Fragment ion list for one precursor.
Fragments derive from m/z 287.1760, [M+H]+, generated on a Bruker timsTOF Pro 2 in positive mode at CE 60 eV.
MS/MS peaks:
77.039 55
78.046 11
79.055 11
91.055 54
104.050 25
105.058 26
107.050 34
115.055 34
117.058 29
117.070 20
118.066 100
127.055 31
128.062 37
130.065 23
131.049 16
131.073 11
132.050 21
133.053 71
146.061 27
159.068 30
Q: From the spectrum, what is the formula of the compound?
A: C17H22N2O2
Q: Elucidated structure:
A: N#CCCCOc1cccc(CN2CC(O)C3(CC3)C2)c1
